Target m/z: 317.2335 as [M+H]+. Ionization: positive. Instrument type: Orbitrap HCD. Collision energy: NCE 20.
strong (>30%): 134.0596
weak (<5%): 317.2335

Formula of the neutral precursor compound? C18H28N4O
Please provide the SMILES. CCN1CCN(C2CCN(C(=O)CCc3ccccn3)C2)CC1
